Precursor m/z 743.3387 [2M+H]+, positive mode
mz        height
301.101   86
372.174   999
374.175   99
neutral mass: 371.1667
formula: C20H25N3O2S
fragments: 372.174 C20H26N3O2S+
instrument: Bruker timsTOF Pro 2
collision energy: 40 eV
ccs: 288.0
